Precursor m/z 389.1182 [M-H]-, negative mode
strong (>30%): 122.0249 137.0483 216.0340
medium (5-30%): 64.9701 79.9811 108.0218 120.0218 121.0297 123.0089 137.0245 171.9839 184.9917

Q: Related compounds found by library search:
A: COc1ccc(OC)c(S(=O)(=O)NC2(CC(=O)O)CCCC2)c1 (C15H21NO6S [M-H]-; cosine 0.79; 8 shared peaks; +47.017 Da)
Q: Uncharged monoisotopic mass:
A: 390.1249
Q: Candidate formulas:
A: C27H18O3 (-0.3 ppm), C19H22N2O5S (+1.4 ppm), C20H18N6OS (-2.1 ppm), C20H24ClN2O2P (-2.3 ppm), C11H17F2N10O2P (+3.4 ppm); 72 CHNOPSFCl formulas within 5 ppm
Q: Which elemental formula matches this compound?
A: C19H22N2O5S
Q: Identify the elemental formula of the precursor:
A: C19H21N2O5S-
Q: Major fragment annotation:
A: 216.0340 C8H10NO4S-, 184.9917 C7H5O4S-, 120.0218 C7H4O2-, 79.9811 H2NO2S-, 64.9701 HO2S-
Q: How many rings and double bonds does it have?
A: 10
Q: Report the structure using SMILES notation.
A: c1(OC)ccc(OC)c(S(=O)(=O)NCC2CC(=O)N(c3ccccc3)C2)c1
Q: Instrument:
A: Orbitrap ID-X
Q: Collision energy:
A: NCE 60
